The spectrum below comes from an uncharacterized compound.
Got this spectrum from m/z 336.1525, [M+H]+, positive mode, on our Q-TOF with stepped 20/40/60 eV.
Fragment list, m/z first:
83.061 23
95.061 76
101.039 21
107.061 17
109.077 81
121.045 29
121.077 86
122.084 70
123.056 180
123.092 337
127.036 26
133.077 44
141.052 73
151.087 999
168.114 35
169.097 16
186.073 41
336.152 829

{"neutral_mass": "335.1445", "precursor_ion": "C17H20F2N3O2+", "fragments": "141.052 C8H7F2+, 122.084 C7H10N2+, 109.077 C6H9N2+", "formula": "C17H19F2N3O2", "rdbe": "9", "groups": "amide; benzene ring; imidazole; aryl fluoride", "smiles": "Cc1c[nH]c(C2(NC(=O)CCc3cc(F)ccc3F)CCOC2)n1"}
